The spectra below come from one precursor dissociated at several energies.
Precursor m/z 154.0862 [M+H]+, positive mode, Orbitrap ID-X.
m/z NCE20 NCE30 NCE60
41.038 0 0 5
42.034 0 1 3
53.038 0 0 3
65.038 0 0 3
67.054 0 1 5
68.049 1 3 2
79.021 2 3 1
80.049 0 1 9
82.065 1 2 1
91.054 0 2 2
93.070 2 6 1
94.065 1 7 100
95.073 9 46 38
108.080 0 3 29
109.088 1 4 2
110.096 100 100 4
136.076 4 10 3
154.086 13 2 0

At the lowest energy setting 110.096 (C7H12N+) is the base peak; at the highest, 94.065 (C6H8N+) is.
Write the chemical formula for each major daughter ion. 136.076 C8H10NO+; 110.096 C7H12N+; 108.080 C7H10N+; 95.073 C6H9N+; 94.065 C6H8N+
Proposed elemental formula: C8H11NO2
Propose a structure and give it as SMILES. Cc1cc(C(=O)O)c(C)n1C
